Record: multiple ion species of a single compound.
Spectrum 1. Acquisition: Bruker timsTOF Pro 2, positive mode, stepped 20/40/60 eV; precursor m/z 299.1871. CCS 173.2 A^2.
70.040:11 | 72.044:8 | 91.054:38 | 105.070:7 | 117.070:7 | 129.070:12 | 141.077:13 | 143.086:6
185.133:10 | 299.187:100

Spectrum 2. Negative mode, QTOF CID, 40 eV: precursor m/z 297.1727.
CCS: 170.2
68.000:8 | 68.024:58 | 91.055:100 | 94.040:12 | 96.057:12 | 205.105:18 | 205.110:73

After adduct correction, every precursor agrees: 298.1798 from 299.1871 as [M+H]+; 298.1800 from 297.1727 as [M-H]-.
Neutral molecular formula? C17H22N4O. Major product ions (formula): from the [M+H]+ precursor, 141.077 C5H9N4O+; 129.070 C10H9+; 91.054 C7H7+; 72.044 C3H6NO+; 70.040 C2H4N3+. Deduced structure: CC(C(=O)NC1(Cc2ccccc2)CCCC1)n1cncn1.
